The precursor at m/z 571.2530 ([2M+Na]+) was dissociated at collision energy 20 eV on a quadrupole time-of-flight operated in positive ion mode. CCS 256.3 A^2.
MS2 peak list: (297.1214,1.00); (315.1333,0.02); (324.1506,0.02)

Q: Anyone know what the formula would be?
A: C15H18N2O3
Q: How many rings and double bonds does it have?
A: 8
